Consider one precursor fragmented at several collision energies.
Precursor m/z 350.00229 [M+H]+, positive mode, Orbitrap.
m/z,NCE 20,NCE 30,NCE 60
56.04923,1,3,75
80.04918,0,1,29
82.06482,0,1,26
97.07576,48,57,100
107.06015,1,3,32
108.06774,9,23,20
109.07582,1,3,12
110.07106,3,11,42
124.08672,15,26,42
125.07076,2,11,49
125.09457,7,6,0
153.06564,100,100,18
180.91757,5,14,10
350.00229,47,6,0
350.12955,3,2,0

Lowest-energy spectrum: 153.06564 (C7H9N2O2+) on top. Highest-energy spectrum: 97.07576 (C5H9N2+) on top.
Formula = C11H12ClN3O4S2
Smiles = Cc1c(C(NS(=O)(=O)c2ccc(Cl)s2)C(=O)O)cnn1C
